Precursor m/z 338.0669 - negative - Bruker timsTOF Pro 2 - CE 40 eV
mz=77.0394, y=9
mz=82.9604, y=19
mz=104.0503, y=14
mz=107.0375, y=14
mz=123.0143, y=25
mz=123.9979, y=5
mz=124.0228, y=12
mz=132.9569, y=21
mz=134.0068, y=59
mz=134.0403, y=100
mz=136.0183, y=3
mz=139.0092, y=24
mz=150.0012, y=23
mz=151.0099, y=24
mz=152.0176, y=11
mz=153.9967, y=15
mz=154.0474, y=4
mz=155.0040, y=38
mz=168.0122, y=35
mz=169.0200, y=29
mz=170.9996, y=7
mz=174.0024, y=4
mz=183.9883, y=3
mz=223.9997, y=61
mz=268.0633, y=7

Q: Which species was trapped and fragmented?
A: [M-H]-
Q: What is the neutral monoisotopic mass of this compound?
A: 339.0752
Q: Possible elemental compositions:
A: C8H19F2N3O5S2 (+2.2 ppm), C13H16F3NO4S (-3.1 ppm), C9H20F2NO6PS (+7.3 ppm); 89 CHNOPSFCl formulas within 10 ppm
Q: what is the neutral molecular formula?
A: C13H16F3NO4S
Q: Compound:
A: 4-{[(2-trifluoromethanesulfonylphenyl)amino]methyl}oxan-4-ol
Q: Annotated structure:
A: O=S(=O)(c1ccccc1NCC1(O)CCOCC1)C(F)(F)F
